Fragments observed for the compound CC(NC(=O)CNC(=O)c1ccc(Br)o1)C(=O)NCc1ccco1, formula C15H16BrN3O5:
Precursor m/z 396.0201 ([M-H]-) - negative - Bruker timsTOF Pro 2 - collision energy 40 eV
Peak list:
HIGH [above 30% of base peak]: 78.919 [Br-]	127.052 [C5H7N2O2-]	167.083 [C8H11N2O2-]
MID [5-30%]: 87.057 [C3H7N2O-]	99.020 [C3H3N2O2-]	193.062 [C9H9N2O3-]	250.083 [C11H12N3O4-]
LOW [below 5%]: 83.024 [C3H3N2O-]	96.047 [C5H6NO-]	150.055 [C8H8NO2-]	150.063	222.090 [C10H12N3O3-]
